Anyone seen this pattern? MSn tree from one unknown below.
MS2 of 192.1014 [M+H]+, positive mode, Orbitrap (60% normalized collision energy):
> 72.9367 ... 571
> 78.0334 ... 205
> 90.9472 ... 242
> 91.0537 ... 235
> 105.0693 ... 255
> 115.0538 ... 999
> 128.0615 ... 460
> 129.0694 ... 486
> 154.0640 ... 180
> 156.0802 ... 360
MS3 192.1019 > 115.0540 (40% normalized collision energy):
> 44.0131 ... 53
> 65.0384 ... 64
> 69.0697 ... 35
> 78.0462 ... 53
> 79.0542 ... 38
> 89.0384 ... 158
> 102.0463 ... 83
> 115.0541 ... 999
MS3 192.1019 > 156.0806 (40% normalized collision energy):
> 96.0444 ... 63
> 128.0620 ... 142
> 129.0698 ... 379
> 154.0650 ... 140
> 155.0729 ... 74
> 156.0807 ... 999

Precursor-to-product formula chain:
C11H14NO2+ -(C2H7NO2)-> C9H7+
C11H14NO2+ -(H4O2)-> C11H10N+
FORMULA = C11H13NO2
CLASS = Organic acids and derivatives > Carboxylic acids and derivatives
SMILES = CNC1(C(=O)O)CCc2ccccc21
